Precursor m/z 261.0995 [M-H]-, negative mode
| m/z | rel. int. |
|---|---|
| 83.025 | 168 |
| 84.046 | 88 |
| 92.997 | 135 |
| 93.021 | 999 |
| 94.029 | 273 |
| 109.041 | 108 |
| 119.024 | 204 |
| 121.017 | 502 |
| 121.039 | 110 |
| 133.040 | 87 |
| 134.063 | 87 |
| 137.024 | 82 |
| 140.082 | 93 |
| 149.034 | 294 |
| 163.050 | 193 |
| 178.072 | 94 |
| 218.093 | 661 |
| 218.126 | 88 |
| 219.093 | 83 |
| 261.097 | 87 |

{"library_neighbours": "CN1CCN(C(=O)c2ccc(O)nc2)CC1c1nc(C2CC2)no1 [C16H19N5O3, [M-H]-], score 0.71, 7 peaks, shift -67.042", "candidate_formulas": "C12H14N4O3 (+0.7 ppm), C10H16F2N4S (+1.5 ppm), C11H19ClN2O3 (-6.3 ppm), C10H11FN8 (-8.8 ppm), C12H14F4N2 (-9.7 ppm); 16 CHNOPSFCl formulas within 10 ppm", "formula": "C12H14N4O3", "fragments": "218.093 C11H12N3O2-; 163.050 C8H7N2O2-; 149.034 C7H5N2O2-; 121.039 C6H5N2O-; 119.024 C6H3N2O-; 109.041 C5H5N2O-; 94.029 C5H4NO-; 83.025 C3H3N2O-", "smiles": "O=C(c1ccc(=O)[nH]c1)N1CCN2C(=O)NCC2C1", "instrument": "Bruker timsTOF Pro 2", "collision_energy": "40 eV", "ccs": "168.5"}
